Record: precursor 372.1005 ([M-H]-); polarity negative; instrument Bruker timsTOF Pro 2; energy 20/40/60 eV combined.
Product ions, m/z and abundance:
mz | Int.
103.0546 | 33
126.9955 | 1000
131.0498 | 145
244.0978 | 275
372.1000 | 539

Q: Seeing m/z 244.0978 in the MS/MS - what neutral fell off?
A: C6H5ClO
Q: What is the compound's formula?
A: C20H20ClNO4
Q: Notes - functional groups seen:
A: carboxylic acid; amide; benzene ring; pyrrolidine; aryl chloride
Q: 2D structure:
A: O=C(O)c1ccccc1CCC(=O)N1CCC(Oc2ccccc2Cl)C1
Q: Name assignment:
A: 2-{3-[3-(2-chlorophenoxy)pyrrolidin-1-yl]-3-oxopropyl}benzoic acid
